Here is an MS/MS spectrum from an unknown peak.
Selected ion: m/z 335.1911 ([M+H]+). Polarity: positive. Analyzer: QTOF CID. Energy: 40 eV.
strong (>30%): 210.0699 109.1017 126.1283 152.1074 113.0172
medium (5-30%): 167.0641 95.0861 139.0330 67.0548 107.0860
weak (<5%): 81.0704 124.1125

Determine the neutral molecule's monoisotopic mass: 334.1827
Calculated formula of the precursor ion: C17H27N4OS+
Main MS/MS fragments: 210.0699 C9H12N3OS+, 167.0641 C8H11N2S+, 152.1074 C9H14NO+, 139.0330 C6H7N2S+, 126.1283 C8H16N+, 113.0172 C4H5N2S+, 109.1017 C8H13+, 95.0861 C7H11+
Which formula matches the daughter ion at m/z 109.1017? C8H13+
Which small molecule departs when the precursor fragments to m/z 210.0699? C8H15N
Composition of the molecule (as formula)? C17H26N4OS
What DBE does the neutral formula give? 7
Detected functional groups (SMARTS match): aniline nitrogen; urea; piperidine; pyrrolidine; thiazole
Structure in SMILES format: O=C(NC1CCN(c2nccs2)CC1)N1CC2CCCCC2C1
